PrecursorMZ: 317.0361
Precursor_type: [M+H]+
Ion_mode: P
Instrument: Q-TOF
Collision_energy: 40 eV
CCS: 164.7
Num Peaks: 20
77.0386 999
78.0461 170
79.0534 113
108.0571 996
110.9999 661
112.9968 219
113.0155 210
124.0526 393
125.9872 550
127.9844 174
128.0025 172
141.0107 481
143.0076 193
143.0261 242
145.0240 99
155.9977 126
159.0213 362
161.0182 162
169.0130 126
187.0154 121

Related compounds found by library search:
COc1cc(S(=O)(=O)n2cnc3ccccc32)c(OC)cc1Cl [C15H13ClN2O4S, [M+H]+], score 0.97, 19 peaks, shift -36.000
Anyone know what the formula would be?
C12H13ClN2O4S
Annotated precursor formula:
C12H14ClN2O4S+
Which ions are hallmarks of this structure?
77.0386 = phenyl
Inferred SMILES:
COc1cc(S(=O)(=O)n2ccc(C)n2)c(OC)cc1Cl
